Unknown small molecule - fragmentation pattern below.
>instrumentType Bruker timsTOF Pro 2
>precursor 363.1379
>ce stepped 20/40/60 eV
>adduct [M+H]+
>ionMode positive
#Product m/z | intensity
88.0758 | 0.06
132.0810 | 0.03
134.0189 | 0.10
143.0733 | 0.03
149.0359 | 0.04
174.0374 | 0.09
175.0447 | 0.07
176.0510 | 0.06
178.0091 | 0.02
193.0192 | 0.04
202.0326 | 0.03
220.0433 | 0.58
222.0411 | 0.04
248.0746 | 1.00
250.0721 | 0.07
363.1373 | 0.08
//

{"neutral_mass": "362.1300", "precursor_ion": "C18H23N2O4S+", "formula": "C18H22N2O4S", "smiles": "CCOC(=O)c1cc2cc(NC(C)C(=O)N3CCOCC3)ccc2s1"}
